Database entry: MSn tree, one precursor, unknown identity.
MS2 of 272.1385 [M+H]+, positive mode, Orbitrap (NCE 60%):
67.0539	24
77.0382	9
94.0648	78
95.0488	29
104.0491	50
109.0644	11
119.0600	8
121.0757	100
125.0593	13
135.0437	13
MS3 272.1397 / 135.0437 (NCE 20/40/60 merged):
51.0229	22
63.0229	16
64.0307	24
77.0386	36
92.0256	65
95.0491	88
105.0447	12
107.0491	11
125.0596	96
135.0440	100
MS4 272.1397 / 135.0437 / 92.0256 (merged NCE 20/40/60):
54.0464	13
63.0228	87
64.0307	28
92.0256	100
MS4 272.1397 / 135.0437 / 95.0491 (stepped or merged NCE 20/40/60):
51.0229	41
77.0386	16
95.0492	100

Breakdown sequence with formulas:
C15H18N3O2+, minus C7H11N3 gives C8H7O2+, minus C2H3O gives C6H4O+
C15H18N3O2+, minus C7H11N3 gives C8H7O2+, minus C2O gives C6H7O+
{"formula": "C15H17N3O2", "smiles": "COc1cccc(C(=O)NC2CCc3nc[nH]c3C2)c1"}
